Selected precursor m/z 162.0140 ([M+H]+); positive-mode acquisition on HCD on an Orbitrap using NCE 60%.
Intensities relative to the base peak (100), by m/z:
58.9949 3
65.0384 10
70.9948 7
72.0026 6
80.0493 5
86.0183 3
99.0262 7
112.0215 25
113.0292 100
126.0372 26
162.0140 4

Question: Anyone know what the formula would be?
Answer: C6H8ClNS
Question: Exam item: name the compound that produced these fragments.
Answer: Clomethiazole
Question: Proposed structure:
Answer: Cc1ncsc1CCCl
